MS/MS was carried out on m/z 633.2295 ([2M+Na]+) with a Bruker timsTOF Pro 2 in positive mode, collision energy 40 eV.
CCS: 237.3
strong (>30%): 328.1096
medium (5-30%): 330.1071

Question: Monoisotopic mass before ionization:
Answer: 305.1198
Question: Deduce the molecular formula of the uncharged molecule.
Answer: C15H19N3O2S
Question: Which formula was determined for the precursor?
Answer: C30H38N6NaO4S2+
